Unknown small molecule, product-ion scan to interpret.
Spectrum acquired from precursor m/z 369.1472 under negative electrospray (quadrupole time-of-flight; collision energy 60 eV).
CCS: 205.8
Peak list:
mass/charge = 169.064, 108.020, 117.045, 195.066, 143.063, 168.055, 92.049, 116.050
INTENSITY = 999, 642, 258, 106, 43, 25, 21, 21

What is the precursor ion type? [M-H]-
Determine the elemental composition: C21H18N6O
Suggested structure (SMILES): O=C(Nc1cnn(Cc2ccccc2)c1)c1ccc(Nc2ncccn2)cc1
